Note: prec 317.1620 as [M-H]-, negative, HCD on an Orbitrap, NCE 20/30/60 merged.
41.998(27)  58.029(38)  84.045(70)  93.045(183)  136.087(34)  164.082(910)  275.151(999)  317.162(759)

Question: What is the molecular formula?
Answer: C16H22N4O3
Question: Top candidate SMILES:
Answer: CC(=O)N1CCCC(C(=O)Nc2cc(C(=O)N(C)C)ccn2)C1
